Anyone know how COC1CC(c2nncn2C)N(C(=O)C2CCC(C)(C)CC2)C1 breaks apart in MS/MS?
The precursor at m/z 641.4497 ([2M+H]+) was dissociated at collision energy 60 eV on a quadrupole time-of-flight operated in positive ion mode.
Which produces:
84.056 488
100.076 541
111.117 63
183.125 999
321.230 969
